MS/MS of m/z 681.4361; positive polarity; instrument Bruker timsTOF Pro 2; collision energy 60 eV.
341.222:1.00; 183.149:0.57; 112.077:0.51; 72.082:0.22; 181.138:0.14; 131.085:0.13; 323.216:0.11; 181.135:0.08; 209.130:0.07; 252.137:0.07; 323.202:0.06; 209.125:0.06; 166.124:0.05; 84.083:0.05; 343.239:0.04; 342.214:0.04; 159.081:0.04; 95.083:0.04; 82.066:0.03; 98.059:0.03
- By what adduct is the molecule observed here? [2M+H]+
- What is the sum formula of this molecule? C21H28N2O2
- formula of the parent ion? C42H57N4O4+
- Sum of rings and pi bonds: 9
- Name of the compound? 4-(4-methylphenyl)-1-[4-(pyrrolidine-1-carbonyl)piperidin-1-yl]but-3-en-1-one
- SMILES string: Cc1ccc(C=CCC(=O)N2CCC(C(=O)N3CCCC3)CC2)cc1
